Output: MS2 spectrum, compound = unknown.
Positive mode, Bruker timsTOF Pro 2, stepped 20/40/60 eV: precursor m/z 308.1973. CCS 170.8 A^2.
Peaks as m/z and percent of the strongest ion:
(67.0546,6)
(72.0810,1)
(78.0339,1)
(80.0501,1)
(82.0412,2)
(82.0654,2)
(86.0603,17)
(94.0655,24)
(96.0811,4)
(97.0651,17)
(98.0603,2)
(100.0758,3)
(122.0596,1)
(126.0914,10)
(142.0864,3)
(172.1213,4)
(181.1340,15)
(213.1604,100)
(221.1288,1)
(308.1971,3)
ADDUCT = [M+H]+
FORMULA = C16H25N3O3
NAME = 2-[(2R,4R)-4-methoxy-2-[(pyridin-3-yloxy)methyl]pyrrolidin-1-yl]-N-propylacetamide
SMILES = c1cncc(OCC2CC(OC)CN2CC(=O)NCCC)c1
